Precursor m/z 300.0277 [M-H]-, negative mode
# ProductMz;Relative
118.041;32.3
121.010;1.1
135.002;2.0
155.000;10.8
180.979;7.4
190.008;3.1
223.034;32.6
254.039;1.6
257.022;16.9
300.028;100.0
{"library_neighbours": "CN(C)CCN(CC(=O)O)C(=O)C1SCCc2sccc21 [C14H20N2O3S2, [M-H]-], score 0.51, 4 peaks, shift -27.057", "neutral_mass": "301.0344", "candidate_formulas": "C14H11N3OS2 (+2.1 ppm), C13H7F4NO3 (-4.1 ppm), C8H7F4N3O5 (+9.3 ppm); 62 CHNOPSFCl formulas within 10 ppm", "formula": "C14H11N3OS2", "fragments": "257.022 C13H9N2S2-, 223.034 C13H7N2S-, 118.041 C6H4N3-", "neutral_losses": "CHNO (isocyanic acid) to 257.022", "smiles": "c1cc2c(s1)CCSC2C(=O)Nc1ccncc1C#N", "instrument": "Bruker timsTOF Pro 2", "collision_energy": "20 eV", "ccs": "164.9"}
